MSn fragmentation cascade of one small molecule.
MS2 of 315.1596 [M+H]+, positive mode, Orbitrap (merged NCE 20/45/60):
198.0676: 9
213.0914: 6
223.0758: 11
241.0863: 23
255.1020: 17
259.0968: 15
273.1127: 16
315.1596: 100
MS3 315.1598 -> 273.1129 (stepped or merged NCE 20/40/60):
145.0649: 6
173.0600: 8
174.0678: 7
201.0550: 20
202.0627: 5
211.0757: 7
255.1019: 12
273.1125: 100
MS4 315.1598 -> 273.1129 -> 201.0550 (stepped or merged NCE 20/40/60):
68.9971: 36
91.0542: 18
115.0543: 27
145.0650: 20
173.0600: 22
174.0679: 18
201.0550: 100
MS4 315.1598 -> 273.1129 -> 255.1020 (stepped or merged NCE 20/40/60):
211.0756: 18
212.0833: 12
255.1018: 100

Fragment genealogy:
C19H23O4+ -(C3H6)-> C16H17O4+ -(C4H8O)-> C12H9O3+
C19H23O4+ -(C3H6)-> C16H17O4+ -(H2O)-> C16H15O3+
1. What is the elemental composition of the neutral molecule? C19H22O4
2. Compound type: Furanocoumarins
3. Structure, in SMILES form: C=CC(C)(C)c1cc2cc3c(cc2oc1=O)OC(C(C)(C)O)C3
4. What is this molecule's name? Rutamarin alcohol
5. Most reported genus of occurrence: Ruta
